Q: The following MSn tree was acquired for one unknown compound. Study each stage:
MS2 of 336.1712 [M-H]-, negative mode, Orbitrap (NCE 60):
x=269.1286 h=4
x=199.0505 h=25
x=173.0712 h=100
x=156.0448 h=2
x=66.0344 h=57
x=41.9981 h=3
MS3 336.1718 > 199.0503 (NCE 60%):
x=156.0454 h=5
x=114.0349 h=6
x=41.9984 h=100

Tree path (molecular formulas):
C20H22N3O2- -(C9H15N)-> C11H7N2O2-
Question: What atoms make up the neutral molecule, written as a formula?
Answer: C20H23N3O2
Question: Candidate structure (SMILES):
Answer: Cc1cc(=O)[nH]c2cc(NC(=O)C(CC(C)C)n3cccc3)ccc12
